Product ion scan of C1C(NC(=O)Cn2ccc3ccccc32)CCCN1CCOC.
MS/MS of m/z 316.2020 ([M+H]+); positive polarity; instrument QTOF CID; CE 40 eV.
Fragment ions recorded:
[142.1235, 100] <C8H16NO+>,
[130.0663, 70] <C9H8N+>,
[110.0973, 33] <C7H12N+>,
[84.0819, 18] <C5H10N+>,
[241.1346, 17] <C15H17N2O+>,
[114.0921, 8] <C6H12NO+>,
[88.0764, 7] <C4H10NO+>,
[82.0660, 6] <C5H8N+>,
[125.0842, 4] <C7H11NO+>,
[132.0819, 4] <C9H10N+>,
[96.0820, 4] <C6H10N+>,
[316.2021, 3] <C18H26N3O2+>,
[144.0816, 3],
[98.0971, 3] <C6H12N+>,
[284.1759, 3] <C17H22N3O+>
Collision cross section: 176.6
